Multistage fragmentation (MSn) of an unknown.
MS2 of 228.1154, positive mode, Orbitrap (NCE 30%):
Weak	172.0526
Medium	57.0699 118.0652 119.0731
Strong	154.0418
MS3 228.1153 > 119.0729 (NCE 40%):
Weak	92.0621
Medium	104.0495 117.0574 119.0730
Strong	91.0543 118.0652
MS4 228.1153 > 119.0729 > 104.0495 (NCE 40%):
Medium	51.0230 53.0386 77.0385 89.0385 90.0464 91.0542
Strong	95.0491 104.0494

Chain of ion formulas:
C12H19ClNO+ -(C4H10ClO)-> C8H9N+ -(CH3)-> C7H6N+
Which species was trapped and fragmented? [M+H]+
Based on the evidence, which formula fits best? C12H18ClNO
What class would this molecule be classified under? Benzene and substituted derivatives / Halobenzenes
Identify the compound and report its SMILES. CC(C)(C)NCC(O)c1ccccc1Cl
